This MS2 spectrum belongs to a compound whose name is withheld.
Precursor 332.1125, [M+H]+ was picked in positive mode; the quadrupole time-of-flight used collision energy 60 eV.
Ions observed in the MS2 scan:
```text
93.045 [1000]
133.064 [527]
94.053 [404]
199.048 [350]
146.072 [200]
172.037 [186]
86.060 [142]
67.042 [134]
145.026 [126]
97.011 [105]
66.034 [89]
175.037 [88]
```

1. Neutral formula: C16H12F3N5
2. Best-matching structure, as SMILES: N#Cc1cc(C(F)(F)F)ccc1NCCc1nnc2ccccn12
